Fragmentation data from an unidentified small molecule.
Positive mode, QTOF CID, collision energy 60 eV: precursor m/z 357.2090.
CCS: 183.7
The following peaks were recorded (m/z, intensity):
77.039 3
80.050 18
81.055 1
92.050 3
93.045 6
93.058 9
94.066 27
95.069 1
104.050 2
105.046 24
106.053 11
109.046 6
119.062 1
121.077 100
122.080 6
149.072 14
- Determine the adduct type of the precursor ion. [M+H]+
- What's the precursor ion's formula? C20H26FN4O+
- Major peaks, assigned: 149.072 C8H9N2O+, 109.046 C7H6F+, 106.053 C6H6N2+
- So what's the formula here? C20H25FN4O
- Rings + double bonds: 10
- Which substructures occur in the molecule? amide, tertiary amine, benzene ring, pyrazole, aryl fluoride
- Structure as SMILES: Cn1ncc(C(=O)N2CCCN(Cc3ccc(F)cc3)CC2)c1C1CC1
